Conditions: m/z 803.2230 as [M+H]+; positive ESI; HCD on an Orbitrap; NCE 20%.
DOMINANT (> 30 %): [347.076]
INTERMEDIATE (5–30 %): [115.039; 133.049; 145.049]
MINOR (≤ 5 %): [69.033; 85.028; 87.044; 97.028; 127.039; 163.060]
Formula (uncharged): C34H42O22
Give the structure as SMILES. O(CC1OC(Oc2c(-c3ccc(O)c(OC)c3)oc3cc(O)c(OC)c(O)c3c2=O)C(OC2OCC(O)(CO)C2O)C(O)C1O)C1OC(CO)C(O)C(O)C1O
Structure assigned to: 3-O-[b-D-Apiofuranosyl-(1-2)-[b-D-glucopyranosyl-(
